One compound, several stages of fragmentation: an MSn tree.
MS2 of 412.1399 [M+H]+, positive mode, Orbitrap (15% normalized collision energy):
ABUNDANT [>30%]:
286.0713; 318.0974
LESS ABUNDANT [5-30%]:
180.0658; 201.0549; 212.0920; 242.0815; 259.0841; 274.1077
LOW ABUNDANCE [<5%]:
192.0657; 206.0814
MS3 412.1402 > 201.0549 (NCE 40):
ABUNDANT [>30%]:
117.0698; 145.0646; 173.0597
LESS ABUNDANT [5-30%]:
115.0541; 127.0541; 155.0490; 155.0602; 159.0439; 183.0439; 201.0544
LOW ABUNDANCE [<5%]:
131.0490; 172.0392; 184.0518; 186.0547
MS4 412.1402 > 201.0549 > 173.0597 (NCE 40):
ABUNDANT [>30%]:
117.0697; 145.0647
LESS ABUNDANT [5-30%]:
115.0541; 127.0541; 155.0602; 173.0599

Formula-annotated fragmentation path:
C22H22NO7+ -(C10H13NO4)-> C12H9O3+ -(CO)-> C11H9O2+
Formula: C22H21NO7
Class: Benzenoids > Benzene and substituted derivatives > Anilides
Smiles: COC(=O)c1cc(OC)c(OC)cc1NC(=O)c1ccoc1COc1ccccc1
